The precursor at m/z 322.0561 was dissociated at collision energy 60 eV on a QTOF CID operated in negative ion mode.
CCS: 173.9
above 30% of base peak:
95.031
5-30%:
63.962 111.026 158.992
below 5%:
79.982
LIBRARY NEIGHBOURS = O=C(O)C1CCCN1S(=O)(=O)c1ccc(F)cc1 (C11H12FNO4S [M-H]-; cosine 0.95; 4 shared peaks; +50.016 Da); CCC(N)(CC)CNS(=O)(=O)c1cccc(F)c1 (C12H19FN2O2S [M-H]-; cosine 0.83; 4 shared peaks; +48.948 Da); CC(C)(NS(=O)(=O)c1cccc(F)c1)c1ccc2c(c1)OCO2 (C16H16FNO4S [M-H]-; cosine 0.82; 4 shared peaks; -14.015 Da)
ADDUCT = [M-H]-
NEUTRAL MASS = 323.0628
FORMULA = C15H14FNO4S
GROUPS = sulfonamide; benzene ring; aryl fluoride
SMILES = O=S(=O)(NCc1ccc2c(c1)OCCO2)c1ccc(F)cc1
NAME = N-[(2,3-dihydro-1,4-benzodioxin-6-yl)methyl]-4-fluorobenzene-1-sulfonamide
